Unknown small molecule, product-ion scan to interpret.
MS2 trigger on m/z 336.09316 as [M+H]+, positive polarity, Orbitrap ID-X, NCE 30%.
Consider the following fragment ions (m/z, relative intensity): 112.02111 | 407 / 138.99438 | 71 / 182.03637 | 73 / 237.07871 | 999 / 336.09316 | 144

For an [M+H]+ ion, the uncharged species has mass 336.09316 - 1.0073 = 335.0859 Da.
Elemental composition C16H18ClN3OS (-0.1 ppm, RDBE 9), picked from 36 formulas within 5 ppm.
Going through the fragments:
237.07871 C12H14ClN2O+, loss of C4H5NS
182.03637 C9H9ClNO+, loss of C7H10N2S
138.99438 C7H4ClO+, loss of C9H15N3S
112.02111 C5H6NS+, loss of C11H13ClN2O
Substructures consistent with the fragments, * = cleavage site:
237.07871 *CN1CCN(C(=O)c2cccc(Cl)c2)CC1
138.99438 *C(=O)c1cccc(Cl)c1
112.02111 *Cc1nc(C)cs1
Structure: Cc1csc(CN2CCN(C(=O)c3cccc(Cl)c3)CC2)n1 (C16H18ClN3OS).
